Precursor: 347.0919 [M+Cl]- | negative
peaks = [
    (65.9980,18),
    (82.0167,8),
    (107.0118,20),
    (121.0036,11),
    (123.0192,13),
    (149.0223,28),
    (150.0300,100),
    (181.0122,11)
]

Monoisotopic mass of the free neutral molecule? 312.1222. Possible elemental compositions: C16H16N4O3 (+0.8 ppm), C8H17F5N4O3 (+1.3 ppm), C9H16N10OS (-1.4 ppm), C16H24O2S2 (+2.3 ppm), C11H16F4N4O2 (+5.0 ppm); 20 CHNOPSFCl formulas within 5 ppm. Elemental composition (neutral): C16H16N4O3. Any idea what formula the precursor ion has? C16H16ClN4O3-. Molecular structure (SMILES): CCc1ccc(NC(=O)Cn2cnc3onc(C)c3c2=O)cc1. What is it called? N-(4-ETHYLPHENYL)-2-{3-METHYL-4-OXO-4H,5H-[1,2]OXAZOLO[5,4-D]PYRIMIDIN-5-YL}ACETAMIDE. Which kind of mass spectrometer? Orbitrap ID-X. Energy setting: NCE 60%.
